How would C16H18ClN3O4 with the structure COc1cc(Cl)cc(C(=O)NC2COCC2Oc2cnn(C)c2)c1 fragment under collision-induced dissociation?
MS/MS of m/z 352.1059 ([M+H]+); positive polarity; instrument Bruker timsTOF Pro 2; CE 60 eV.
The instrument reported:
[75.023,5] [C6H3+]
[77.039,26] [C6H5+]
[97.993,7] [C5H3Cl+]
[99.056,3] [C4H7N2O+]
[111.000,54] [C6H4Cl+]
[111.056,3] [C5H7N2O+]
[113.016,9] [C6H6Cl+]
[125.987,100]
[139.007,4]
[141.011,55] [C7H6ClO+]
[159.021,3]
[169.006,37] [C8H6ClO2+]
Collision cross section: 182.7
